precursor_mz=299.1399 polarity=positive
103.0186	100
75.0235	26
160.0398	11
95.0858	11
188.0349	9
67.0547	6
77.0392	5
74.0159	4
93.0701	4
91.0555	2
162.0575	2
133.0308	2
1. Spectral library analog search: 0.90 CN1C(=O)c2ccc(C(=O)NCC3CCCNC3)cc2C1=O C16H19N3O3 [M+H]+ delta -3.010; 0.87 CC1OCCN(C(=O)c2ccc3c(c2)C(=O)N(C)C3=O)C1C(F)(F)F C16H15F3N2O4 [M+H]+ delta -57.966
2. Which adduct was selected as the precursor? [M+H-H2O]+
3. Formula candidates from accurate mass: C12H23F3N2O2S (-0.1 ppm), C17H20N2O4 (+2.8 ppm), C12H20F4N2O3 (+6.9 ppm), C17H21ClN4 (-7.2 ppm), C10H17FN8O3 (+7.7 ppm); 46 CHNOPSFCl formulas within 10 ppm
4. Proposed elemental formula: C17H20N2O4
5. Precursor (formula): C17H19N2O3+
6. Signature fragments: 77.0392 = phenyl
7. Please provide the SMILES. C1(=O)c2ccc(C(=O)NCC3CCCCC3O)cc2C(=O)N1C
8. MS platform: Bruker timsTOF Pro 2
9. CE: 60 eV
10. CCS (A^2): 174.8
